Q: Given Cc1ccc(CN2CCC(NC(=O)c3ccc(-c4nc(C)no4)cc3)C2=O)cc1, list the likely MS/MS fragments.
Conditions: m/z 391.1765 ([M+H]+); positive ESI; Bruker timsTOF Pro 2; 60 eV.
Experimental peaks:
75.024[53] C6H3+
77.039[127] C6H5+
79.055[114] C6H7+
103.019[368] C7H3O+
103.055[105] C8H7+
105.071[1000] C8H9+
159.056[212] C9H7N2O+
187.051[131] C10H7N2O2+
CCS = 205.7
